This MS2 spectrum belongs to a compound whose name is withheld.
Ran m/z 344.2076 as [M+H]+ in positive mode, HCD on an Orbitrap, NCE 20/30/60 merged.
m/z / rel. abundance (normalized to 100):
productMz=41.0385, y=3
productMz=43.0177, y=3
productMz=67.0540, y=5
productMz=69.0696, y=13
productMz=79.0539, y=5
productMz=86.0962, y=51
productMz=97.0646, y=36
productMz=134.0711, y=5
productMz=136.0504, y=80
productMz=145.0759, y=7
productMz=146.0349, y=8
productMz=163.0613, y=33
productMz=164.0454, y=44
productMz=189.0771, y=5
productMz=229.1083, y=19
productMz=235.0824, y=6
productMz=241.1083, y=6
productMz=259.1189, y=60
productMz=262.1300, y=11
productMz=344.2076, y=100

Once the [M+H]+ adduct is accounted for, M = 344.2076 - 1.0073 = 343.2003 Da.
16 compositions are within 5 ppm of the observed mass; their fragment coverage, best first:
C18H25N5O2 -1.5 ppm, 99%
C18H33NOS2 -0.1 ppm, 61%
C9H27FN9O2P -1.8 ppm, 53%
The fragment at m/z 146.0349 argues against C18H33NOS2, since only C18H25N5O2 gives a fit, namely C7H4N3O+.
On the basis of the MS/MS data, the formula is C18H25N5O2 (-1.5 ppm; 9 rings and double bonds).
Candidate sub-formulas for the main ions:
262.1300 C12H16N5O2+, loss of C6H10
259.1189 C13H15N4O2+, loss of piperidine (C5H11N)
229.1083 C12H13N4O+, loss of C6H13NO
163.0613 C7H7N4O+, loss of C11H19NO
97.0646 C6H9O+, loss of C12H17N5O
86.0962 C5H12N+, loss of C13H14N4O2
69.0696 C5H9+, loss of C13H17N5O2
Best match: O=C(NCC1(N2CCCCC2)CCOCC1)c1ccc2[nH]cnc2n1 [C18H25N5O2]
